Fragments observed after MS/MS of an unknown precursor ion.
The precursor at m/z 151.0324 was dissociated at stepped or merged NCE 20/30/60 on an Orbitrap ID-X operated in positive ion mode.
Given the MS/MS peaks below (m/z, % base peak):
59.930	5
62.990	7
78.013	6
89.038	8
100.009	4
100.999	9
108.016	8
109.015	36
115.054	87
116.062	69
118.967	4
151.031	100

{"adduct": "[M+H-2H2O]+", "formula": "C7H10N2O2S", "smiles": "CN(C)C(C(=O)O)c1cscn1"}
